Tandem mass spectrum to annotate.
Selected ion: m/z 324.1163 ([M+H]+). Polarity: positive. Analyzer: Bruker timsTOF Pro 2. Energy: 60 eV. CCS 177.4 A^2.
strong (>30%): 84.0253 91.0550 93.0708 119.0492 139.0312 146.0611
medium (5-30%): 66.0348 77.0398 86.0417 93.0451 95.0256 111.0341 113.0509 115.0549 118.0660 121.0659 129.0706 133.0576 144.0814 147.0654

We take [M+H]+, so the intact neutral weighs 324.1163 - 1.0073 = 323.1090 Da.
Mass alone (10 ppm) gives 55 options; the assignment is C15H15F2N3O3, error +2.7 ppm, RDBE 9.
Diagnostic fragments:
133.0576 C5H7F2N2+, loss of C10H9NO3
119.0492 C8H7O+, loss of C7H9F2N3O2
113.0509 C5H6FN2+, loss of C10H10FNO3
93.0451 C5H5N2+, loss of C10H11F2NO3
Annotation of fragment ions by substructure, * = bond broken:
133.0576 *c1ccnn1CC(F)F
The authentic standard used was 2-{[1-(2,2-difluoroethyl)-1H-pyrazol-5-yl]formamido}-2-(3-methylphenyl)acetic acid, C15H15F2N3O3, SMILES c1ccc(C)cc1C(NC(=O)c1ccnn1CC(F)F)C(=O)O.
